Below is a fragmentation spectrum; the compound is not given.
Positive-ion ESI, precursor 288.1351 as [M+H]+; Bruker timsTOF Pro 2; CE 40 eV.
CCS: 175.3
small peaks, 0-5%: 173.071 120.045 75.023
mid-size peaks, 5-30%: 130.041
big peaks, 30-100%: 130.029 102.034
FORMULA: C15H17N3O3
SMILES: c1(C#N)cccc(C(=O)N2CCN(C(=O)OCC)CC2)c1
